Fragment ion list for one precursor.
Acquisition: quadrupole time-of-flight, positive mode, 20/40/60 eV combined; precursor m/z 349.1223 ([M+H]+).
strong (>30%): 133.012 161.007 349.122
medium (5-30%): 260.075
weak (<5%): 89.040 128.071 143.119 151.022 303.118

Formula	C17H20N2O4S
Smiles	c1cc2sccc2cc1C(=O)N1CCOC(CN(C)CC(=O)O)C1
